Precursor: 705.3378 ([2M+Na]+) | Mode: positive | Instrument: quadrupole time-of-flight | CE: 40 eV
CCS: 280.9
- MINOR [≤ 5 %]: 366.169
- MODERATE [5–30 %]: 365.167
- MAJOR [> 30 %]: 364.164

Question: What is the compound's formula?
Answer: C19H23N3O3
Question: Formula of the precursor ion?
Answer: C38H46N6NaO6+
